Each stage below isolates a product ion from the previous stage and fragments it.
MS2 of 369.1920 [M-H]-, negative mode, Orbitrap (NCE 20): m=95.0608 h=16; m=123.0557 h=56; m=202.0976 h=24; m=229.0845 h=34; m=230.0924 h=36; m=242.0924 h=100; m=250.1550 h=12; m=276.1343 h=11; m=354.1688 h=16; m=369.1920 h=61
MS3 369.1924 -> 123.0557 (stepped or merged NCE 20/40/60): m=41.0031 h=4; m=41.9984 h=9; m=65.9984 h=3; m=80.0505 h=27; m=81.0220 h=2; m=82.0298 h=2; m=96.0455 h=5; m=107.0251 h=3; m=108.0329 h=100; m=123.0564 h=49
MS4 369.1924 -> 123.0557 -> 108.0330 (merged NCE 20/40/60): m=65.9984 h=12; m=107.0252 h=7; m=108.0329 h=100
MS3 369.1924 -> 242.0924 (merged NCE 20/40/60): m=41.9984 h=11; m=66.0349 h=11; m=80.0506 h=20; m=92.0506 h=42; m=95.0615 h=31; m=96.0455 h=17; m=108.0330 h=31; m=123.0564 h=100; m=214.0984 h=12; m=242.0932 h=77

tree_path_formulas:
C20H25N4O3- -(C14H18N2O2)-> C6H7N2O- -(CH3)-> C5H4N2O-
C20H25N4O3- -(C7H13NO)-> C13H12N3O2-
1. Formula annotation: C20H26N4O3
2. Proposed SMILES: Cc1c(NC(=O)CNC(=O)C2CCCCC2)c(=O)n(-c2ccccc2)n1C
